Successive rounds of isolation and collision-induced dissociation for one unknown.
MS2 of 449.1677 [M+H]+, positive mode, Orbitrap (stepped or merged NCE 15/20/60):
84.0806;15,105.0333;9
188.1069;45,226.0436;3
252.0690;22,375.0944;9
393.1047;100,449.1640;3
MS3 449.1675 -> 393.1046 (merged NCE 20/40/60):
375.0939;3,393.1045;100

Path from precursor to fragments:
C21H29N4O3S2+ -(C4H8)-> C17H21N4O3S2+
formula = C21H28N4O3S2
smiles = CC(C)(C)n1nc2c(c1NC(=O)c1ccc(S(=O)(=O)N3CCCCC3)cc1)CSC2
